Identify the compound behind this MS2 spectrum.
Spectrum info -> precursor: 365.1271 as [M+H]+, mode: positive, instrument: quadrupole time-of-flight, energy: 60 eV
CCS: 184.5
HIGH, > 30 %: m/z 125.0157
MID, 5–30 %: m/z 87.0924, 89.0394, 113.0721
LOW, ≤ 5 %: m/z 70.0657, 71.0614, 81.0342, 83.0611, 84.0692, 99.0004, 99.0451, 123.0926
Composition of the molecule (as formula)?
C18H21ClN2O4
Top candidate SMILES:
O=C(O)C1(C(=O)N2CCN(C(=O)Cc3cccc(Cl)c3)CC2)CCC1
